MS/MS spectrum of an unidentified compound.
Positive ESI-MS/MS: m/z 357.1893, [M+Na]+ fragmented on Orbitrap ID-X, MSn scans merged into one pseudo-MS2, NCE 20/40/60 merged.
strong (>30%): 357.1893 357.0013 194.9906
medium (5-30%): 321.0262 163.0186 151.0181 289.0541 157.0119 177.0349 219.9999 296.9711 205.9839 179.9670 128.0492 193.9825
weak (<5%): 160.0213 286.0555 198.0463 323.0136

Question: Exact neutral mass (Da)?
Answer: 334.2005
Question: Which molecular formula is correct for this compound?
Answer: C17H26N4O3
Question: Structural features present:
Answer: amide; morpholine; pyrazole
Question: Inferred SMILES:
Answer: Cc1cc(C(=O)N2CCOCC2)nn1CC(=O)NC1CCCCC1
